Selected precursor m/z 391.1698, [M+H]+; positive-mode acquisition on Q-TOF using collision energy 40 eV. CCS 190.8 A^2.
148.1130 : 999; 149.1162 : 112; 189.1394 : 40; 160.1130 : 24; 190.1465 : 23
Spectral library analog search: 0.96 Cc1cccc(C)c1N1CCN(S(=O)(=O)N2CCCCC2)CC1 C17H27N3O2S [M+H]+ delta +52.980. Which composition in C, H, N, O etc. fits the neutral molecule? C20H26N2O4S. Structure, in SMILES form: COc1ccc(OC)c(S(=O)(=O)N2CCN(c3c(C)cccc3C)CC2)c1.
